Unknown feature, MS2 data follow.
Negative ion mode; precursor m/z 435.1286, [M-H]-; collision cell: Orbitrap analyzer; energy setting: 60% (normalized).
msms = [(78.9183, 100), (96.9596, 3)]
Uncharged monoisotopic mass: 436.1362
Main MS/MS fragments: 78.9183 Br-
Which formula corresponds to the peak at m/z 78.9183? Br-
Characteristic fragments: 78.9183 = bromide
Anyone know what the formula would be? C21H29BrN2O3
RDBE: 8
Structural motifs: amide, lactam, benzene ring, aryl bromide
Putative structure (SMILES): CC(C)CN1CC(C(=O)NCC2(c3ccc(Br)cc3)CCOCC2)CC1=O
